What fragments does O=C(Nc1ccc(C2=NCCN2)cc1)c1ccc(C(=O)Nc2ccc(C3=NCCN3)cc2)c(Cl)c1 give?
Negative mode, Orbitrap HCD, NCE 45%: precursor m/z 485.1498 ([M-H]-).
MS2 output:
184.0517; 0.19
186.0671; 1.00 (C10H8N3O-)
262.0986; 0.08 (C16H12N3O-)
298.0752; 0.25 (C16H13ClN3O-)
